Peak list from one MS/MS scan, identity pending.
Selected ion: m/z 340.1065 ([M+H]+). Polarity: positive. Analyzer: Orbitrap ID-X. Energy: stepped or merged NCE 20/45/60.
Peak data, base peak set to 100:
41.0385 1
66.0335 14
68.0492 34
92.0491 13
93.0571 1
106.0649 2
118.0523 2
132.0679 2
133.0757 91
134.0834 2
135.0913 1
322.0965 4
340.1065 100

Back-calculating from [M+H]+, 340.1065 - 1.0073 yields a neutral mass of 339.0992 Da.
Formula: C16H13F4N3O, -0.7 ppm, RDBE 10 (one of 39 candidates at 5 ppm).
My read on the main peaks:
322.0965 C16H12F4N3+, loss of water (H2O)
133.0757 C8H9N2+, loss of C8H5F4NO
92.0491 C6H6N+, loss of C10H8F4N2O
Cleaved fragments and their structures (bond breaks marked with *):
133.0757 *c1cc(C)nc(C2CC2)n1
Pretty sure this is Cc1cc(C(=O)Nc2cccc(C(F)(F)F)c2F)nc(C2CC2)n1 - formula checks out as C16H13F4N3O.
